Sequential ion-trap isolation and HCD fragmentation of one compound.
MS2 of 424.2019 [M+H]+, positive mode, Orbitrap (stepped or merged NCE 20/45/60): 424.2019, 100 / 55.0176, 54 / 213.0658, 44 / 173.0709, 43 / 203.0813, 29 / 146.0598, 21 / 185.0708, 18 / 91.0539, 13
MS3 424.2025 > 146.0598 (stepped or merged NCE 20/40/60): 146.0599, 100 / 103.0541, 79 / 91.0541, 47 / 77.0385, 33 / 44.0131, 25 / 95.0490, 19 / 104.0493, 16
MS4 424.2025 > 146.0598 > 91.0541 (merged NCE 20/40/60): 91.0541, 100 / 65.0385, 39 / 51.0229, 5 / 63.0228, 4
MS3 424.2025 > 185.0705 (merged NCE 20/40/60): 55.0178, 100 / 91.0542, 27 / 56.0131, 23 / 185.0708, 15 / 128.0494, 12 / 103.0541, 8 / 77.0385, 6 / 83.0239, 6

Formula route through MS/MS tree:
C27H26N3O2+ -(C16H17NO)-> C11H9N2O+
Molecular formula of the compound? C27H25N3O2. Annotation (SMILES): O=c1cc(-c2ccccc2)ncn1CC(=O)NCCC(c1ccccc1)c1ccccc1.
